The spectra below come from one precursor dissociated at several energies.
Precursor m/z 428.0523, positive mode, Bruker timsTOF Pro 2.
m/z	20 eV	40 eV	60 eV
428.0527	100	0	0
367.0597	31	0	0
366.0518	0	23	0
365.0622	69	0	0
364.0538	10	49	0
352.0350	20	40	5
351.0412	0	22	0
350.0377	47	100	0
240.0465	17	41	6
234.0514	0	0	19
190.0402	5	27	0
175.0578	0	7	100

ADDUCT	[M+Na]+
FRAGMENTS	364.0538 C19H16ClNNaOS+, 350.0377 C18H14ClNNaOS+, 240.0465 C12H11NNaOS+, 190.0402 C9H10ClNNa+
FORMULA	C20H20ClNO2S2
SMILES	CCN(Cc1cccc(Cl)c1)C(=O)c1sc2ccccc2c1CS(C)=O
NAME	N-[(3-chlorophenyl)methyl]-N-ethyl-3-(methanesulfinylmethyl)-1-benzothiophene-2-carboxamide
